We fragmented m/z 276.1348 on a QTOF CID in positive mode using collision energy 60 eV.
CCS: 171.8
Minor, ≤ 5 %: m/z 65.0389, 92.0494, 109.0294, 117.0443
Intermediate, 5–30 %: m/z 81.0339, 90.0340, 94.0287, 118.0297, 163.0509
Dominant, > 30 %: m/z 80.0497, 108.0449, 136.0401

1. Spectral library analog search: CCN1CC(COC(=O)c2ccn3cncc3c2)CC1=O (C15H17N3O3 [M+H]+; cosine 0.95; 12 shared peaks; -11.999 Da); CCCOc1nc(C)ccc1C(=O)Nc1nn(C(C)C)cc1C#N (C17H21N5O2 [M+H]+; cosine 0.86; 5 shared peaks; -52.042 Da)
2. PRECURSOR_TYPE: [M+H]+
3. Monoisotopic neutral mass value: 275.1270
4. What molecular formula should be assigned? C14H17N3O3
5. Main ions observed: 163.0509 C8H7N2O2+, 94.0287 C5H4NO+, 81.0339 C5H5O+, 80.0497 C5H6N+
6. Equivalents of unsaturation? 8
7. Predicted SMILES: CC(C)NC(=O)CCOC(=O)c1ccn2cncc2c1
8. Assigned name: 2-[(propan-2-yl)carbamoyl]ethyl imidazo[1,5-a]pyridine-7-carboxylate
